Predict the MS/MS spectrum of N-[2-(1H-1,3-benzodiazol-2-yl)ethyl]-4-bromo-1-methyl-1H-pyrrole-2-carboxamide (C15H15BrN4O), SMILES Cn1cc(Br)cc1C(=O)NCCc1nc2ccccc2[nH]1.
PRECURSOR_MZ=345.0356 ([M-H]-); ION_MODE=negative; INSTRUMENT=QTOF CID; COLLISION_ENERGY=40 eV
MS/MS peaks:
m/e, I, Ion
131.0614, 1000, C8H7N2-
186.0665, 111, C10H8N3O-
130.0532, 96, C8H6N2-
143.0608, 63, C9H7N2-
78.9187, 25, Br-
157.9595, 22, C5H5BrN-
Collision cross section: 174.2
